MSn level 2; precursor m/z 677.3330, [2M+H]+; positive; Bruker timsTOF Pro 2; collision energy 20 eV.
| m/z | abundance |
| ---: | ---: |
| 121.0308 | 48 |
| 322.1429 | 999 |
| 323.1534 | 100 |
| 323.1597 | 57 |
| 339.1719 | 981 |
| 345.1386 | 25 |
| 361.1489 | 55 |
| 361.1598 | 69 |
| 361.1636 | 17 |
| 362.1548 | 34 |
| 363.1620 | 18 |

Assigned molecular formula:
C20H22N2O3
Molecular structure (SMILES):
NC(=O)c1ccccc1NC(=O)c1cccc(OC2CCCCC2)c1
Identity:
2-[3-(cyclohexyloxy)benzamido]benzamide
